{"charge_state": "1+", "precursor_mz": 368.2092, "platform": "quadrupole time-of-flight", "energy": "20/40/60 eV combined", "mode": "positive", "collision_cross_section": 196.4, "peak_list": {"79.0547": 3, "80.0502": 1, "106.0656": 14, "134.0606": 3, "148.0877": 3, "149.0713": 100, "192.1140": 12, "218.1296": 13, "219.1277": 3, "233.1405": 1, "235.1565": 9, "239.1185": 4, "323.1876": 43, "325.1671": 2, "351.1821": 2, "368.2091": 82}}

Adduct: [M+H]+
Neutral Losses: CH3NO (formamide (or NH3 + CO)) to 323.1876
Formula: C20H25N5O2
Groups: amide, tertiary amine, benzene ring, piperazine, pyrazole
Smiles: Cn1nc(C(=O)N2CCN(C(C(N)=O)c3ccccc3)CC2)cc1C1CC1
